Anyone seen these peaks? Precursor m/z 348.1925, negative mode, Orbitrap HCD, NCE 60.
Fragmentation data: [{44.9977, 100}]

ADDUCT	[M+HCOO]-
FORMULA	C17H25N3O2
PRECURSOR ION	C18H26N3O4-
SMILES	COc1ccncc1CNC(=O)NC1CC1C1CCCCC1
